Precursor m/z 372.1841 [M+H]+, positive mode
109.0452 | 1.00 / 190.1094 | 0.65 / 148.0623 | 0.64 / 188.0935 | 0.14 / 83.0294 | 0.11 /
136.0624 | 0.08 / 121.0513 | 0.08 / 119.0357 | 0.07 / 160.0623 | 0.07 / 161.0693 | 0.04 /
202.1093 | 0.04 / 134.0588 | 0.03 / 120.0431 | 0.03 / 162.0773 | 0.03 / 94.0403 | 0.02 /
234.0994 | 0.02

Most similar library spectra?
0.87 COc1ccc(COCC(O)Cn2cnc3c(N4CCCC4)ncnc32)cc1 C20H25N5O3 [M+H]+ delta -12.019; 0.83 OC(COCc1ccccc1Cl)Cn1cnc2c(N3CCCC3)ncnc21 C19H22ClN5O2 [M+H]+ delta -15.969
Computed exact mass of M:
371.1758
Which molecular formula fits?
C19H22FN5O2
Resolved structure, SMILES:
OC(COCc1ccccc1F)Cn1cnc2c(N3CCCC3)ncnc21
Which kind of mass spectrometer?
Bruker timsTOF Pro 2
Which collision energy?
60 eV
Collision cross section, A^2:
178.5
